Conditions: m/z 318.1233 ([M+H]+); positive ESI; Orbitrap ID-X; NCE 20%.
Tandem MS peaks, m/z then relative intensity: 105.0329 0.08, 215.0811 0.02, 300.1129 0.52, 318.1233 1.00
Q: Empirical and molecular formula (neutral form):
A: C19H15N3O2
Q: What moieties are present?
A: amide; benzene ring; pyridine
Q: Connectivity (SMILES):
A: c1cc(NC(=O)c2ccccc2)nc(NC(=O)c2ccccc2)c1
